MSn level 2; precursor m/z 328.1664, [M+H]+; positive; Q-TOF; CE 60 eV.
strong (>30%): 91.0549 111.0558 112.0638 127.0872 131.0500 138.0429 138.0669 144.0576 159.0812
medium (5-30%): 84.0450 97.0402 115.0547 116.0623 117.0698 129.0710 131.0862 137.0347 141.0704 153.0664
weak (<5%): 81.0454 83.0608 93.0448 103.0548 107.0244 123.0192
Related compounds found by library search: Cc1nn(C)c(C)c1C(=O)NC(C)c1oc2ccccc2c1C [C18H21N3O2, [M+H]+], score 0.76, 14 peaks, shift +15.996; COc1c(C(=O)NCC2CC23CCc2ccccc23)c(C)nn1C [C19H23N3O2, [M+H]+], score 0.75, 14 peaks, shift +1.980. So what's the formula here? C18H21N3O3. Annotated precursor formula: C18H22N3O3+. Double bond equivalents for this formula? 10. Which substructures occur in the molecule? amide, methoxy, benzene ring, furan, pyrazole. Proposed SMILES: COc1c(C(=O)NC(C)c2oc3ccccc3c2C)c(C)nn1C.
